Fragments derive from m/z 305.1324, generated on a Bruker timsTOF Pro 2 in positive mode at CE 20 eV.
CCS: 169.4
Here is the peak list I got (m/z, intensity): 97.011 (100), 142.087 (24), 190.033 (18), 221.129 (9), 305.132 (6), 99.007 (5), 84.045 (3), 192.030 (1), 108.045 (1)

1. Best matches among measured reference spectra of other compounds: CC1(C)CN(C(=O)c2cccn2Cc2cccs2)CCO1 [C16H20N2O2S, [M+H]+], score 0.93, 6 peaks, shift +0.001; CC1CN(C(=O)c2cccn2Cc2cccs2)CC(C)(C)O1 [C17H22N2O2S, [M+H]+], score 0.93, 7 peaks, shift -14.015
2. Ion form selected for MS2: [M+H]+
3. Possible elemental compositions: C10H19F3N2O5 (+1.7 ppm), C16H20N2O2S (+1.9 ppm), C15H22ClFO3 (+3.2 ppm); 42 CHNOPSFCl formulas within 10 ppm
4. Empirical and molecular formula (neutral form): C16H20N2O2S
5. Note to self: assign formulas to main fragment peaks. 221.129 C12H17N2O2+; 190.033 C10H8NOS+; 142.087 C7H12NO2+; 97.011 C5H5S+
6. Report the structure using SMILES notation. CC1CN(C(=O)c2cccn2Cc2cccs2)CC(C)O1
